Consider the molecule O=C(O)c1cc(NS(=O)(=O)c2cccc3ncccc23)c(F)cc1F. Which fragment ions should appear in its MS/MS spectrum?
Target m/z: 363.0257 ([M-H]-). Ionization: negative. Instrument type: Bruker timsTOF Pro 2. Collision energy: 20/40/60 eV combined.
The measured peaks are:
dominant: m/z 363.026 [C16H9F2N2O4S-]
intermediate: m/z 87.012, 107.018, 128.032 [C6H4F2N-], 128.051 [C9H6N-], 144.046, 192.013 [C9H6NO2S-], 215.062, 235.068, 253.059, 319.036 [C15H9F2N2O2S-]
minor: m/z 127.024, 255.074
CCS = 172.8
